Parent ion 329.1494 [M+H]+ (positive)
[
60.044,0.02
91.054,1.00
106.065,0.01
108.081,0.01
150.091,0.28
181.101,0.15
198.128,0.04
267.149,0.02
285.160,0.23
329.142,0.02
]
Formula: C18H20N2O4
Neutral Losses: CO2 (carbon dioxide) to 285.160
Diagnostic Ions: 91.054 = benzyl/tropylium
Smiles: c1ccccc1CNC(=O)C(CO)NC(=O)OCc1ccccc1
Instrument: Orbitrap ID-X
Collision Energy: NCE 20
